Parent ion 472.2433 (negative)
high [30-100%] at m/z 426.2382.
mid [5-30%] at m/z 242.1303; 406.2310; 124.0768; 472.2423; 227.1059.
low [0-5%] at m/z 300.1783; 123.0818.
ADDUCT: [M+HCOO]-
NEUTRAL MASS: 427.2447
FORMULA: C22H32F3N3O2
FRAGMENTS: 426.2382 C22H31F3N3O2-, 406.2310 C22H30F2N3O2-, 242.1303 C14H16N3O-, 124.0768 C7H10NO-
GROUPS: amide; trifluoromethyl
SMILES: C1CCCCC1CC(=O)NC1CCC(C(=O)NC(c2ccn(C)c2)C(F)(F)F)CC1
INSTRUMENT: Bruker timsTOF Pro 2
COLLISION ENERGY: stepped 20/40/60 eV
CCS: 209.5
